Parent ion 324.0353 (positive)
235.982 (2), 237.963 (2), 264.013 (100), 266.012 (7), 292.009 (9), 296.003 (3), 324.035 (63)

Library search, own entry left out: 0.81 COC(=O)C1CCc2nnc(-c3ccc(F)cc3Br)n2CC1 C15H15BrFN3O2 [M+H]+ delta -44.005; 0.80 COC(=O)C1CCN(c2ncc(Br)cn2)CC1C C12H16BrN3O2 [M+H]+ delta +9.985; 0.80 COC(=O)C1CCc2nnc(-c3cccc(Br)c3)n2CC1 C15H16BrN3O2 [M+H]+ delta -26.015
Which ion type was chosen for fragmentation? [M+H]+
Theoretical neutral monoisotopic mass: 323.0269
Molecular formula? C13H14BrN3O2
Structure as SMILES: COC1(C(=O)Nc2cnc3c(Br)cccn23)CCC1
Identified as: N-{8-bromoimidazo[1,2-a]pyridin-3-yl}-1-methoxycyclobutane-1-carboxamide
Which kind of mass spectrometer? Bruker timsTOF Pro 2
Which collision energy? 20 eV
CCS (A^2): 166.5
